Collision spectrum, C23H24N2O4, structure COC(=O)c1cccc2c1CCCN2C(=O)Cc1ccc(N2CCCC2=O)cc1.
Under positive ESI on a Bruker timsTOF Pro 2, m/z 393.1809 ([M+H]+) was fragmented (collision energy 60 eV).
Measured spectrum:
106.066 29
117.058 15
130.066 10
131.086 10
132.082 35
160.077 15
174.092 100
220.112 6
Ion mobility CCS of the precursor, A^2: 188.7
